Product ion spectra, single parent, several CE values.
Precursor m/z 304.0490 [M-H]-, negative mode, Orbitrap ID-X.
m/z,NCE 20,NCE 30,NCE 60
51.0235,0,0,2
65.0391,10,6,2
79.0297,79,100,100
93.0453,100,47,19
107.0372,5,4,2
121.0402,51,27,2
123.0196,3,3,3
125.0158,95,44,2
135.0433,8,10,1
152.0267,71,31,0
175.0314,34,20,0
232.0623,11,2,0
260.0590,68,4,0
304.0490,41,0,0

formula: C14H12ClN3O3
smiles: O=C(O)CN(Cc1ccc(Cl)cc1)C(=O)c1ccnnc1
